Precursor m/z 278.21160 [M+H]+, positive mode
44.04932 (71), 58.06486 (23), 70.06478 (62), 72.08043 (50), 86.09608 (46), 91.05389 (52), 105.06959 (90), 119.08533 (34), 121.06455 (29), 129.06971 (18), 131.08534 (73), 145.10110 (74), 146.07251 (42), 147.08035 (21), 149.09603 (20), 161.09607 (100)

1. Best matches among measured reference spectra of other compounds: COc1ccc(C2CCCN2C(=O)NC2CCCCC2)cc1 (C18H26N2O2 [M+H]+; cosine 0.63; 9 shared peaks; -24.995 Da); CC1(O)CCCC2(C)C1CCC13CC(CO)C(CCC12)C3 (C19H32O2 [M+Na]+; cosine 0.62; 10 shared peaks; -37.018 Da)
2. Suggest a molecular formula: C17H27NO2
3. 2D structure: Cc1ccc(OCC(O)C(C)NC(C)C)c2c1CCC2
4. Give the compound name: Zenidolol
5. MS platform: Orbitrap ID-X
6. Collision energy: NCE 60
